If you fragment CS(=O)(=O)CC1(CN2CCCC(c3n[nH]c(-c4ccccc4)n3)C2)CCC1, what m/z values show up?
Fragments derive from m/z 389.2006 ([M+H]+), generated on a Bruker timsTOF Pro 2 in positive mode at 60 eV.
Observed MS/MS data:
77.039 / 0.11 "C6H5+"
79.055 / 0.44 "C6H7+"
81.001 / 0.11 "CH5O2S+"
81.070 / 0.64 "C6H9+"
104.050 / 0.29
146.072 / 0.13 "C8H8N3+"
158.072 / 0.25 "C9H8N3+"
159.079 / 0.18
160.087 / 0.24 "C9H10N3+"
172.087 / 0.74 "C10H10N3+"
198.103 / 0.38 "C12H12N3+"
200.119 / 1.00 "C12H14N3+"
208.087 / 0.08 "C13H10N3+"
212.118 / 0.18 "C13H14N3+"
227.129 / 0.65 "C13H15N4+"
229.144 / 0.16 "C13H17N4+"
239.130 / 0.11 "C14H15N4+"
241.144 / 0.16 "C14H17N4+"
267.161 / 0.11 "C16H19N4+"
281.176 / 0.10 "C17H21N4+"
CCS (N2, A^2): 185.8
